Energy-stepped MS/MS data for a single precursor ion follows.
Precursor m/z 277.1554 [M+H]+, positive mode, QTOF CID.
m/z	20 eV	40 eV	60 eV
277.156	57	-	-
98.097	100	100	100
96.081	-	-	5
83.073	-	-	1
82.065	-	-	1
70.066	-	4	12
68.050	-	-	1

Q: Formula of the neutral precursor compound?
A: C15H20N2O3
Q: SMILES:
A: Cc1ccc(NC(=O)C2CCCCN2C)cc1C(=O)O
